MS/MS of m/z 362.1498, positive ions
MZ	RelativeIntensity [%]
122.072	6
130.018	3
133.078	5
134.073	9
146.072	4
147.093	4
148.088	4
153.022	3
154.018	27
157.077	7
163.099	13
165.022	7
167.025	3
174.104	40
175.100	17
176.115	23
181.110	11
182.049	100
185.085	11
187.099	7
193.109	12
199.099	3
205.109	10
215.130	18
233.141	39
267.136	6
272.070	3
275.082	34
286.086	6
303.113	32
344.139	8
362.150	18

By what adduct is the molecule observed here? [M+H]+. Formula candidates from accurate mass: C16H20ClN7O (+2.0 ppm), C11H28N3O6PS (-3.1 ppm), C13H20FN5O6 (+7.6 ppm); 81 CHNOPSFCl formulas within 10 ppm. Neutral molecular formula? C16H20ClN7O. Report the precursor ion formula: C16H21ClN7O+. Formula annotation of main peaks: 303.113 C14H16ClN6+, 275.082 C12H12ClN6+, 233.141 C12H17N4O+, 215.130 C12H15N4+, 205.109 C10H13N4O+, 193.109 C9H13N4O+, 182.049 C8H9ClN3+, 154.018 C6H5ClN3+. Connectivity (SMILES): CNC(=O)c1nc(C)c(C)c(N2CCC(Nc3ncc(Cl)cn3)C2)n1. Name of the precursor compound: 4-[(3R)-3-[(5-chloropyrimidin-2-yl)amino]pyrrolidin-1-yl]-N,5,6-trimethylpyrimidine-2-carboxamide. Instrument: Bruker timsTOF Pro 2. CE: 40 eV. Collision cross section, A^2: 190.3.
